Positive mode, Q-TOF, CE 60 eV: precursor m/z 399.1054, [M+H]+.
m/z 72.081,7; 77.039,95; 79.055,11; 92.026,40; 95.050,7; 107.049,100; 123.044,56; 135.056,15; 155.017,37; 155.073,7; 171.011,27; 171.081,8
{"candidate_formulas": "C17H22N2O5S2 (+2.8 ppm), C10H23Cl2F2N6O2P (+4.0 ppm), C13H16FN8O4P (-8.8 ppm); 206 CHNOPSFCl formulas within 10 ppm", "formula": "C17H22N2O5S2", "fragments": "171.011 C7H7O3S+, 155.017 C7H7O2S+, 107.049 C7H7O+, 92.026 C6H4O+, 77.039 C6H5+", "diagnostic_ions": "77.039 = phenyl", "smiles": "CCN(CC)S(=O)(=O)c1ccc(NS(=O)(=O)c2ccc(OC)cc2)cc1"}
